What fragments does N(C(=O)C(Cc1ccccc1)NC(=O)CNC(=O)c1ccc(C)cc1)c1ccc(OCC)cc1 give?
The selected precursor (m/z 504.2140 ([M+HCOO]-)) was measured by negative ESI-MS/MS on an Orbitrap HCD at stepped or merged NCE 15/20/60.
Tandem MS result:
458.206 999 C27H28N3O4-
237.078 761
134.024 531 C7H4NO2-
191.081 288 C10H11N2O2-
107.037 204 C6H5NO-
174.055 106 C10H8NO2-
41.998 92 CNO-
134.060 68 C8H8NO-
99.019 49 C3H3N2O2-
173.071 48 C10H9N2O-
254.104 47
162.042 45
130.065 39 C9H8N-
148.076 32 C9H10NO-
116.050 31 C8H6N-
266.117 29 C17H16NO2-
236.070 28 C15H10NO2-
91.055 26 C7H7-
